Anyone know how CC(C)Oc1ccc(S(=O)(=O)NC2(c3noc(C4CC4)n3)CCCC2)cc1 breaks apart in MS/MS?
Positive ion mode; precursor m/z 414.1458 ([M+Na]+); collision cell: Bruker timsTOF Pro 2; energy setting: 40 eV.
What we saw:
strong (>30%): 156.996 [C6H5O3S+] 199.043 [C9H11O3S+]
medium (5-30%): 93.034 [C6H5O+] 109.029 414.147 [C19H25N3NaO4S+]
weak (<5%): 119.088 121.043 187.072 304.102 372.101
Collision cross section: 206.8
